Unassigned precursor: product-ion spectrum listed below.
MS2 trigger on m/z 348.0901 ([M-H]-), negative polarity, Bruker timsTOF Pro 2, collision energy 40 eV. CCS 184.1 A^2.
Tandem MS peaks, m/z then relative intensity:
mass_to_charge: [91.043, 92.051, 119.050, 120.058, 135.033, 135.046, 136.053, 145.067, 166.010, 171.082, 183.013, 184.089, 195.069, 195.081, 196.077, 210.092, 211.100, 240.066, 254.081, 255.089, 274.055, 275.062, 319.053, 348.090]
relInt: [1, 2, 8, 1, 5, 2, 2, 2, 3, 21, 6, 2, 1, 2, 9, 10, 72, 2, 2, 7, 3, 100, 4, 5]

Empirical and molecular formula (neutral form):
C17H19NO5S
Output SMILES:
CCOc1ccc(S(=O)(=O)Nc2ccc(C(=O)O)cc2)c(C)c1C
